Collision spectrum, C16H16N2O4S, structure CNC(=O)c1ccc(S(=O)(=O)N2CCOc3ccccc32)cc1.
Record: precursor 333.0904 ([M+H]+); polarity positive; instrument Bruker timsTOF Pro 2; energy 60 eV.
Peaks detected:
104.026 / 1.00 "C7H4O+"
135.069 / 0.86 "C8H9NO+"
77.039 / 0.45 "C6H5+"
106.066 / 0.39 "C7H8N+"
120.045 / 0.38 "C7H6NO+"
105.033 / 0.33 "C7H5O+"
79.055 / 0.24 "C6H7+"
134.061 / 0.19 "C8H8NO+"
CCS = 179.3
